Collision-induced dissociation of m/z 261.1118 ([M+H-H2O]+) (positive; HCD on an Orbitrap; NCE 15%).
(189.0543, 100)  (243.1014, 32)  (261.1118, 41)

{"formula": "C15H18O5", "neutral_losses": "H2O (water) to 243.1014", "class": "Phenylpropanoids and polyketides / Coumarins and derivatives", "np_class": "Shikimates and Phenylpropanoids; Coumarins", "smiles": "COc1ccc2ccc(=O)oc2c1CC(O)C(C)(C)O", "name": "Meranzin", "main_family": "Rutaceae"}
